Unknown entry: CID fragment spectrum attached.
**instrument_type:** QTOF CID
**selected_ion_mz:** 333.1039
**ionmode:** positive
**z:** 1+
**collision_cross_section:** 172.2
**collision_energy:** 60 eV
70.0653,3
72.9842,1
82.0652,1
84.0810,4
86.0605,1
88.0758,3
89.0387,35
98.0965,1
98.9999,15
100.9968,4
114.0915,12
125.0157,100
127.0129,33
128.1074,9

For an [M+H]+ ion, the uncharged species has mass 333.1039 - 1.0073 = 332.0966 Da.
Candidates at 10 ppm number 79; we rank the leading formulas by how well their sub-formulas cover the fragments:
C12H15ClF2N6O +0.7 ppm, 100%
C14H21ClN2O3S +1.5 ppm, 100%
C12H20N4O3S2 -3.2 ppm, 100%
Fragment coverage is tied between C14H21ClN2O3S and C12H20N4O3S2; the assignment is C14H21ClN2O3S (+1.5 ppm, RDBE 5).
Here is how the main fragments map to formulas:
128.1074 C7H14NO+, loss of C7H8ClNO2S
125.0157 C7H6Cl+, loss of C7H16N2O3S; chlorobenzyl
114.0915 C6H12NO+, loss of C8H10ClNO2S
89.0387 C7H5+, loss of C7H17ClN2O3S
84.0810 C5H10N+, loss of C9H12ClNO3S
Solution: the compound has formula C14H21ClN2O3S and SMILES Cc1c(Cl)cccc1S(=O)(=O)NCC(C)N1CCOCC1.
